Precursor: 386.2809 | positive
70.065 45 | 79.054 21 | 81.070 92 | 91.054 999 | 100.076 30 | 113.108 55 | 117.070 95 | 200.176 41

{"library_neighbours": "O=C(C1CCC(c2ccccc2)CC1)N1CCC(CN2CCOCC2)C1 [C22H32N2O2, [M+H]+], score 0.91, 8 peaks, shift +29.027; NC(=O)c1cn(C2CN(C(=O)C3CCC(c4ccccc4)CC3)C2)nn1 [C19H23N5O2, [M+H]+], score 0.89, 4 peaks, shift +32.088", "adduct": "[M+H]+", "formula": "C23H35N3O2", "fragments": "117.070 C9H9+, 91.054 C7H7+, 81.070 C6H9+", "smiles": "CN1CCN(CC2CN(C(=O)C3CCCCC3c3ccccc3)CCO2)CC1", "instrument": "Bruker timsTOF Pro 2", "collision_energy": "60 eV", "ccs": "189.0"}
